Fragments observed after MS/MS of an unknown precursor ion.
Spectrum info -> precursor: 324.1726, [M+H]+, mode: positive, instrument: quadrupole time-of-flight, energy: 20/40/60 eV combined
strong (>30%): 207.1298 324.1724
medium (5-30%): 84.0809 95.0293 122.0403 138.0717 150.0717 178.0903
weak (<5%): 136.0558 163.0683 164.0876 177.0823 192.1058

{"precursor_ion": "C16H23FN3O3+", "fragments": "207.1298 C12H16FN2+, 178.0903 C10H11FN2+, 150.0717 C9H9FN+, 122.0403 C7H5FN+, 84.0809 C5H10N+", "formula": "C16H22FN3O3", "groups": "carboxylic acid, amide, tertiary amine, aniline nitrogen, benzene ring, piperazine, aryl fluoride", "smiles": "CC(NC(=O)C(C)N1CCN(c2ccc(F)cc2)CC1)C(=O)O"}
